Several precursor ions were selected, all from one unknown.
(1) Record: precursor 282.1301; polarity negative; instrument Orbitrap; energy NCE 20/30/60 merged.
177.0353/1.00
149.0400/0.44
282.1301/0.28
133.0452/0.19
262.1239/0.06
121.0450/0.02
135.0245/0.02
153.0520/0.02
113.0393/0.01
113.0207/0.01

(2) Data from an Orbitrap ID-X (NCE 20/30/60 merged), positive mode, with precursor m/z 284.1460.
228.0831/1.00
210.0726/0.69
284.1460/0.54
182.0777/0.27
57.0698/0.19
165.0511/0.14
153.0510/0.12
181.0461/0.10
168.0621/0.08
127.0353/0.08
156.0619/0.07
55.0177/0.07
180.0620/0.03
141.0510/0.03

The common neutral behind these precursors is 283.1374 from 282.1301 as [M-H]-; 283.1387 from 284.1460 as [M+H]+.
What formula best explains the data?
C15H19F2NO2
Fragmentation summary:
from the [M-H]- precursor, 262.1239 C15H17FNO2-; 177.0353 C10H6FO2-; 133.0452 C9H6F-
SMILES:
CC(C)(C)N1CC(C(=O)O)C(c2ccc(F)cc2F)C1
